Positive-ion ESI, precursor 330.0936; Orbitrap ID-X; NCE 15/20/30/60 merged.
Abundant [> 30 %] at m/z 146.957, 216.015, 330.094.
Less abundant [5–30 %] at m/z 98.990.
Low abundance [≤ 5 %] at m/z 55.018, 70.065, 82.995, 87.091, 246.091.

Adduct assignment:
[M+H]+
Formula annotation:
C13H19N3O3S2
Suggested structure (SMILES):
O=C(C1CCCN1S(=O)(=O)c1cccs1)N1CCNCC1
